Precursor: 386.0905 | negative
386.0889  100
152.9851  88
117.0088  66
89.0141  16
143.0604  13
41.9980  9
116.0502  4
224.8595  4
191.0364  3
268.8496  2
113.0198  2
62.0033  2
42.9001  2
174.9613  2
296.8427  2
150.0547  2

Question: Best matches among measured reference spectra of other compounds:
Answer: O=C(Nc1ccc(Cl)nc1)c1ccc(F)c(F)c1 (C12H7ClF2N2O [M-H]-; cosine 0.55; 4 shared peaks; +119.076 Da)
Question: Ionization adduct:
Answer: [M-H]-
Question: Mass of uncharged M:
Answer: 387.0986
Question: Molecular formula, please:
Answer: C19H18ClN3O4
Question: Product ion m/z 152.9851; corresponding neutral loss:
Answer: C13H15NO3
Question: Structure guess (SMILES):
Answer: O=C1Nc2nc(Cl)ccc2C2(CCN(C(=O)OCc3ccccc3)CC2)O1
Question: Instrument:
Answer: Orbitrap ID-X, MSn scans merged into one pseudo-MS2
Question: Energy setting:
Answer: stepped or merged NCE 20/30/40/60
